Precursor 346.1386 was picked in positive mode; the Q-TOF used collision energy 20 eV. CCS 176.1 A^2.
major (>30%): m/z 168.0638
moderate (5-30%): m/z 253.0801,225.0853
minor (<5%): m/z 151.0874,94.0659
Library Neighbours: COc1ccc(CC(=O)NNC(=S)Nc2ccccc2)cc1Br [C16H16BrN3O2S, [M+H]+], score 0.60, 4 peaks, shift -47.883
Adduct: [M+H]+
Neutral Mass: 345.1300
Candidate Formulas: C20H24ClNS (-1.4 ppm), C15H18F3N3O3 (+3.8 ppm), C9H21ClFN7O4 (-4.2 ppm), C8H15F4N9O2 (+8.2 ppm), C8H24ClN9S2 (+8.3 ppm); 65 CHNOPSFCl formulas within 10 ppm
Formula: C15H18F3N3O3
Precursor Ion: C15H19F3N3O3+
Groups: amide; tertiary amine; benzene ring; morpholine; trifluoromethyl
Smiles: O=C(CNC(=O)C1COCCN1CC(F)(F)F)Nc1ccccc1
